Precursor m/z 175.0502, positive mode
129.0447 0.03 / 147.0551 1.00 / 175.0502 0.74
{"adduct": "[M+H]+", "candidate_formulas": "C9H6N2O2 (0.0 ppm), C6H10ClF3 (+3.5 ppm), C4H7ClN6 (+4.9 ppm)", "formula": "C9H6N2O2", "neutral_losses": "CO (carbon monoxide) to 147.0551", "smiles": "O=C(O)c1ccc2cccnc2n1", "instrument": "Orbitrap ID-X", "collision_energy": "NCE 20"}
